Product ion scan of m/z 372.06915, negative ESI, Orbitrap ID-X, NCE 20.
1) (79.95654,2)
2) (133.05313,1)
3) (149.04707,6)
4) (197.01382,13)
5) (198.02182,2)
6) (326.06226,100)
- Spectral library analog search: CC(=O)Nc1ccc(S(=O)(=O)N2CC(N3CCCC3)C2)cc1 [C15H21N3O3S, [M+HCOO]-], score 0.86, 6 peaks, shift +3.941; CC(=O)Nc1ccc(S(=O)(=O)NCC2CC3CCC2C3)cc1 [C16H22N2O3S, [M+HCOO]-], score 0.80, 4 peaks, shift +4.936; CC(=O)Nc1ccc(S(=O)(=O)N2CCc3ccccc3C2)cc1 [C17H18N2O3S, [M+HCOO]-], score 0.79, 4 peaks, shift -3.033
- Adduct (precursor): [M+HCOO]-
- Calc. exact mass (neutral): 327.0711
- Which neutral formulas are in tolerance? C13H17N3O3S2 (-0.6 ppm), C10H15F2N3O5S (+2.7 ppm), C8H17F3NO7P (+4.5 ppm); 38 CHNOPSFCl formulas within 5 ppm
- Elemental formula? C13H17N3O3S2
- What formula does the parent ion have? C14H18N3O5S2-
- MS2 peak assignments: 326.06226 C13H16N3O3S2-
- Number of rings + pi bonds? 7
- Give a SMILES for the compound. CCSC1=NCCN1S(=O)(=O)c1ccc(NC(C)=O)cc1
